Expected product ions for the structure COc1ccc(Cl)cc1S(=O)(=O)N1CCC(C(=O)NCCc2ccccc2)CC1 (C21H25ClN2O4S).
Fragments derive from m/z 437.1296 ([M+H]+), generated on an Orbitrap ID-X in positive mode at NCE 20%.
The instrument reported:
# major (above 30% of base peak)
437.130 / 316.041 / 288.046 / 122.096
# moderate (5-30%)
295.111 / 233.998 / 105.069
# minor (below 5%)
126.054
